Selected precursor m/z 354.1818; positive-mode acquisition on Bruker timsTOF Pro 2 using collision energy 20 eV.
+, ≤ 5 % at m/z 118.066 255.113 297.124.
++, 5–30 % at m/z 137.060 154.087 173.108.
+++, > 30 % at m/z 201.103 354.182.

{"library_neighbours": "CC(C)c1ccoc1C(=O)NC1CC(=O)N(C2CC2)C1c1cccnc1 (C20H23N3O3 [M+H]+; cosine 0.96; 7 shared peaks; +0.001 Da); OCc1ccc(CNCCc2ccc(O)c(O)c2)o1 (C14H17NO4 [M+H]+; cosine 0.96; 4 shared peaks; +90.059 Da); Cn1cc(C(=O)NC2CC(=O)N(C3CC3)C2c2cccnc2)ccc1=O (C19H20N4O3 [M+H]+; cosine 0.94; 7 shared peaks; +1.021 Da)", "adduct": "[M+H]+", "neutral_mass": "353.1739", "candidate_formulas": "C20H23N3O3 (+1.6 ppm), C18H28NO4P (-3.0 ppm), C17H27ClF3NO (+3.4 ppm), C20H23F4N (-6.1 ppm), C13H28N3O6P (+8.4 ppm); 48 CHNOPSFCl formulas within 10 ppm", "formula": "C20H23N3O3", "name": "N-[(2S,3R)-1-cyclopropyl-5-oxo-2-(pyridin-3-yl)pyrrolidin-3-yl]-5-ethyl-4-methylfuran-2-carboxamide", "smiles": "O=C1CC(NC(=O)c2cc(C)c(CC)o2)C(c2cccnc2)N1C1CC1"}
